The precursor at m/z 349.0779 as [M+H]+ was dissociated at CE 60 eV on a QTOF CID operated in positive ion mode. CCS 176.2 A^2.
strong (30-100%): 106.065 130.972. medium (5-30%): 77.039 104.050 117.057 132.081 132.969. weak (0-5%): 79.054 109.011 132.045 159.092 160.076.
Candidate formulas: C13H18FN2O4PS (-0.8 ppm), C17H17ClN2O2S (+2.0 ppm), C21H14FO2P (-2.6 ppm), C10H14ClFN8OS (+6.4 ppm), C12H14F6N2OS (-7.1 ppm); 116 CHNOPSFCl formulas within 10 ppm. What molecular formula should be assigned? C17H17ClN2O2S. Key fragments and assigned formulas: 130.972 C5H4ClS+; 106.065 C7H8N+; 77.039 C6H5+. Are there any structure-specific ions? 77.039 = phenyl. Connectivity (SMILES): C1(=O)C(NC(=O)CCc2ccc(Cl)s2)CCN1c1ccccc1.
